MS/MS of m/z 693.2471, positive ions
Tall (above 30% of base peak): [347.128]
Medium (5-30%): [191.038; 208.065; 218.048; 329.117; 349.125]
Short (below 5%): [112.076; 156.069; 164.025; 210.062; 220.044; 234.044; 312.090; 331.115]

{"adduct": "[2M+H]+", "formula": "C17H19ClN4O2", "groups": "amide; lactam; benzene ring; imidazole; aryl chloride", "smiles": "O=C1CCCCC(C(=O)NCc2c(Cl)cccc2-n2ccnc2)N1", "instrument": "Bruker timsTOF Pro 2", "collision_energy": "60 eV", "ccs": "242.9"}
